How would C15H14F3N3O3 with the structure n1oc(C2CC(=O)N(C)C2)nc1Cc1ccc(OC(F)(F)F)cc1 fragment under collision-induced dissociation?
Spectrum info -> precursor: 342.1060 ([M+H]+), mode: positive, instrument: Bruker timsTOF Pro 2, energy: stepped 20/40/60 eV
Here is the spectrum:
| m/z | Relative | annotation |
| :-: | :-: | :-: |
| 68.9948 | 9 | CF3+ |
| 70.0654 | 3 | C4H8N+ |
| 83.0292 | 4 |  |
| 98.0603 | 26 | C5H8NO+ |
| 109.0451 | 21 |  |
| 126.0556 | 3 |  |
| 175.0371 | 100 | C8H6F3O+ |
| 190.0475 | 3 |  |
| 217.0584 | 9 | C9H8F3N2O+ |
| 256.1085 | 7 | C14H14N3O2+ |
| 271.0695 | 4 | C12H10F3N2O2+ |
| 299.0644 | 2 | C13H10F3N2O3+ |
| 322.1005 | 4 | C15H14F2N3O3+ |
| 342.1069 | 62 | C15H15F3N3O3+ |
CCS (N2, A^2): 175.2
